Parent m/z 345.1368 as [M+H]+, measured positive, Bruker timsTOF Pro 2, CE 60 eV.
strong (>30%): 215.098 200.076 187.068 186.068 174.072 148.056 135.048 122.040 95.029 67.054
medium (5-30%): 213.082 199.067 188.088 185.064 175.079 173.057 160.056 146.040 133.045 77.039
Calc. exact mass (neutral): 344.1285
Annotate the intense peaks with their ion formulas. 215.098 C13H12FN2+; 200.076 C12H9FN2+; 199.067 C12H8FN2+; 187.068 C11H8FN2+; 95.029 C6H4F+
Fragment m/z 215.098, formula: C13H12FN2+
Molecular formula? C17H17FN4O3
Does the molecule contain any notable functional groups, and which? methoxy, benzene ring, pyrazole, aryl fluoride
Structure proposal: COCc1nn(Cc2nn(-c3ccc(F)cc3)c3c2CCC3)c(=O)o1
